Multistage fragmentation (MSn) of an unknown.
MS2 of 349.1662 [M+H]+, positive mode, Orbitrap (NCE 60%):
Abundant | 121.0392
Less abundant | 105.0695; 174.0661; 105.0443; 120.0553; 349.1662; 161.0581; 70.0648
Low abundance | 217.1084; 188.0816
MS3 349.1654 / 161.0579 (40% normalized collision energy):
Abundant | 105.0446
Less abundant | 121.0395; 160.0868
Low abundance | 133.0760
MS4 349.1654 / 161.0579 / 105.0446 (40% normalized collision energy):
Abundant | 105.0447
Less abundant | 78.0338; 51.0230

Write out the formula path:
C20H21N4O2+, minus C12H14NO gives C8H7N3O+, minus C2H2NO gives C6H5N2+
Formula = C20H20N4O2
Name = 2-(2-METHYLPHENYL)-1-{3-[3-(PYRIDIN-4-YL)-1,2,4-OXADIAZOL-5-YL]PYRROLIDIN-1-YL}ETHAN-1-ONE
Smiles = Cc1ccccc1CC(=O)N1CCC(c2nc(-c3ccncc3)no2)C1
